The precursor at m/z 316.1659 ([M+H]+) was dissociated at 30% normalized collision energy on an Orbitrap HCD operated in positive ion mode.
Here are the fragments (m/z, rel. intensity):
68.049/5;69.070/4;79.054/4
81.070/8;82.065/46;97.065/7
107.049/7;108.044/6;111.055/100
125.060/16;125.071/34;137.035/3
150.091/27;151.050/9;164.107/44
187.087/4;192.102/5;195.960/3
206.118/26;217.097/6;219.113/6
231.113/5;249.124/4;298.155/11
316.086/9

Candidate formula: C17H21N3O3. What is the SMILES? COc1ncccc1NC(=O)CC1(n2cccc2)CCOCC1. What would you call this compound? EiM08-38832.
